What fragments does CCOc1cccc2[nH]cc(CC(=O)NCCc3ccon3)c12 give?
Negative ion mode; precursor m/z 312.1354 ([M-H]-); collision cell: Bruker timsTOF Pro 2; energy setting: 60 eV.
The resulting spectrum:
strong (>30%): 144.0456 [C9H6NO-]
medium (5-30%): 68.0141 [C3H2NO-] 115.0435 [C8H5N-]
weak (<5%): 84.0447 [C4H6NO-] 111.0575 [C5H7N2O-] 146.0626 [C9H8NO-] 157.0393 [C9H5N2O-] 160.0396 169.0402 [C10H5N2O-]
CCS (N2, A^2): 167.6
